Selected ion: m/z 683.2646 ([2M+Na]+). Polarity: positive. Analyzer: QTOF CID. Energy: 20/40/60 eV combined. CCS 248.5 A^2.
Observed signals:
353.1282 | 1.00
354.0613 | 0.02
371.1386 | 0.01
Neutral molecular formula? C18H19FN2O3. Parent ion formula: C36H38F2N4NaO6+.
